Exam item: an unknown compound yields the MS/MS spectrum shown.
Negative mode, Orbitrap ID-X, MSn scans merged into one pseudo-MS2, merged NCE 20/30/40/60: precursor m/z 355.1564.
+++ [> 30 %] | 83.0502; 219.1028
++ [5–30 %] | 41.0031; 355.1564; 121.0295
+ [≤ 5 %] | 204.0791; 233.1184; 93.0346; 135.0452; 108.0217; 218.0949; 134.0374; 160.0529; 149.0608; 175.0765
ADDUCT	[M-H]-
FORMULA	C21H24O5
NAME	Gingerenone A
SMILES	COc1cc(CCC=CC(=O)CCc2ccc(O)c(OC)c2)ccc1O
REPORTED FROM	Zingiber officinale
